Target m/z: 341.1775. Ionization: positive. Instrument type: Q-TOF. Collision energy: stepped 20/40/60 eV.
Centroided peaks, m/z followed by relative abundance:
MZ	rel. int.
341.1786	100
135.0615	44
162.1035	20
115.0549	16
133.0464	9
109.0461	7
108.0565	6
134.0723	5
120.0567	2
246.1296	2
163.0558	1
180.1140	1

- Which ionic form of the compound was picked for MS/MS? [M+H]+
- Which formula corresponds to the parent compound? C19H21FN4O
- SMILES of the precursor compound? O=C(NC1CCCN(c2cccnn2)C1)C1(c2ccccc2F)CC1
